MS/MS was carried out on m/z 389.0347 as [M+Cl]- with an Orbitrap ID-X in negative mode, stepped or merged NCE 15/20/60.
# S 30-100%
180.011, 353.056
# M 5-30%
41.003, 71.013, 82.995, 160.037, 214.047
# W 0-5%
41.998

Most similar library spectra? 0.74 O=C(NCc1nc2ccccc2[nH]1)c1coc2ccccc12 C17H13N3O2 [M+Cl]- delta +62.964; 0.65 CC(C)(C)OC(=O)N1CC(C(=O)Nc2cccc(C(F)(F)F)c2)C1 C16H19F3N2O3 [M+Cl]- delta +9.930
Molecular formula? C16H13F3N2O2S
Parent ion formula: C16H13ClF3N2O2S-
What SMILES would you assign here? O=C(Nc1ccccc1C(F)(F)F)C1CN(C(=O)c2cccs2)C1
